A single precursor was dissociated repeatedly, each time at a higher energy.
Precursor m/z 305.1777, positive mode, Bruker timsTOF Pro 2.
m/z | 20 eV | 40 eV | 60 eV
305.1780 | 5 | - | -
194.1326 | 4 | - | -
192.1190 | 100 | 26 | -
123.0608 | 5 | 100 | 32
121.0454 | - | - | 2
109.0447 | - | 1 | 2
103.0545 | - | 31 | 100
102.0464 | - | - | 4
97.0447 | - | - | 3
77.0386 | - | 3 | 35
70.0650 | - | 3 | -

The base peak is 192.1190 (C12H15FN+) when the collision energy is low and 103.0545 (C8H7+) when it is high.
- Ion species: [M+H]+
- Dominant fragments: 192.1190 C12H15FN+, 123.0608 C8H8F+, 103.0545 C8H7+, 77.0386 C6H5+
- What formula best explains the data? C16H21FN4O
- Enter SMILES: CN(C)c1noc(CN(CCc2cccc(F)c2)C2CC2)n1
